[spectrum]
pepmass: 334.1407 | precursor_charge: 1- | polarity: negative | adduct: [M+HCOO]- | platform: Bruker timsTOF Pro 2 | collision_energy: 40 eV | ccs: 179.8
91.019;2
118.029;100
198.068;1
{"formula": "C15H19N3O3", "smiles": "CC1OCCN(CCOc2cccc(C#N)c2)C1C(N)=O", "name": "(2R,3S)-4-[2-(3-cyanophenoxy)ethyl]-2-methylmorpholine-3-carboxamide"}
